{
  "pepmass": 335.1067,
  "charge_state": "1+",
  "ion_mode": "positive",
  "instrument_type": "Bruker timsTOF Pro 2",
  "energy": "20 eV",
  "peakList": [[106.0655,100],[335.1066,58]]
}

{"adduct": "[M+H]+", "neutral_mass": "334.0987", "formula": "C16H18N2O4S", "fragments": "106.0655 C7H8N+", "smiles": "CCOC(=O)c1cccc(S(=O)(=O)NC(C)c2ccccn2)c1"}
